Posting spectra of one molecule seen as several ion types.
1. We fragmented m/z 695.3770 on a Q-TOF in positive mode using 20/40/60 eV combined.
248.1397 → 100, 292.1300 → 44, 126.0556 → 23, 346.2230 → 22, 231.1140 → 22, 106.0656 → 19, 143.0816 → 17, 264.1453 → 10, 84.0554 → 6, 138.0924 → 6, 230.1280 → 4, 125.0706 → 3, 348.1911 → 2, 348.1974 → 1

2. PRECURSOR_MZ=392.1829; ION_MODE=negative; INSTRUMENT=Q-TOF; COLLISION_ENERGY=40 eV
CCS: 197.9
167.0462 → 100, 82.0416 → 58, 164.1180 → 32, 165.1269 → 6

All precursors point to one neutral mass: 347.1849 from 695.3770 as [2M+H]+; 347.1847 from 392.1829 as [M+HCOO]-.
Question: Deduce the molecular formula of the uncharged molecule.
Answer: C18H25N3O4
Question: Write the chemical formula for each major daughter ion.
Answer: from the [2M+H]+ precursor, 292.1300 C14H18N3O4+, 248.1397 C13H18N3O2+, 231.1140 C13H15N2O2+, 126.0556 C6H8NO2+, 106.0656 C7H8N+
Question: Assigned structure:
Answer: C(CNC(=O)OC(C)(C)C)NC(=O)C1CC(=O)N(c2ccccc2)C1
